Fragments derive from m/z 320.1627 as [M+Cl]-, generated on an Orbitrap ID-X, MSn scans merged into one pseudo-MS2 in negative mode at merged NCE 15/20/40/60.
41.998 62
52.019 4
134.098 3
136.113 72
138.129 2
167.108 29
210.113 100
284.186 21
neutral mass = 285.1940
formula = C15H27NO4
rdbe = 3
smiles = C1(CCC(NC(=O)OC(C)(C)C)C(=O)O)CCCCC1
